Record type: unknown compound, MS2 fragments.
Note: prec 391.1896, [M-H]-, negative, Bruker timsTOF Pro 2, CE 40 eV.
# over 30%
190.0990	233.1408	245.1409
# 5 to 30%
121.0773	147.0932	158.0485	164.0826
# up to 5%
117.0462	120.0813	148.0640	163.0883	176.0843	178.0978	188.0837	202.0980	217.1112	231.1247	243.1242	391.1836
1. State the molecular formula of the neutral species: C21H24N6O2
2. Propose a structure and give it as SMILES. O=C(c1[nH]nc2c1CCCC2)N1CCN(Cc2nc(-c3ccccc3)no2)CC1
